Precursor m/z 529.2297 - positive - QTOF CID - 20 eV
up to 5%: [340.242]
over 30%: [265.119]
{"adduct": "[2M+H]+", "formula": "C13H16N2O4", "fragments": "265.119 C13H17N2O4+"}
